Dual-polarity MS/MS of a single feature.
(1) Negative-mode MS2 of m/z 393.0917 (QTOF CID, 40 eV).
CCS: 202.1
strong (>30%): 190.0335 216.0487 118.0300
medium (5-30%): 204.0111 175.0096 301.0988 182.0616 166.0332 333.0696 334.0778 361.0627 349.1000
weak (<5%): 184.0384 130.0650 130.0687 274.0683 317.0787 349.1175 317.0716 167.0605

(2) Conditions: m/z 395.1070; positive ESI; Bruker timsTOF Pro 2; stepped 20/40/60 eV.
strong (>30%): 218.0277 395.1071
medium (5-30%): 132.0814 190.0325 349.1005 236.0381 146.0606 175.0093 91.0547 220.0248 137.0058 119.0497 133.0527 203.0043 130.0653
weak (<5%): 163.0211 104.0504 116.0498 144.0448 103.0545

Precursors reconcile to 394.0990 from 393.0917 as [M-H]-; 394.0997 from 395.1070 as [M+H]+.
formula	C21H18N2O4S
fragments	from the [M-H]- precursor, 334.0778 C19H14N2O2S-, 333.0696 C19H13N2O2S-, 204.0111 C10H6NO2S-, 190.0335 C10H8NOS-, 175.0096 C9H5NOS-
smiles	COc1ccccc1-c1nc(C(=O)N2Cc3ccccc3CC2C(=O)O)cs1
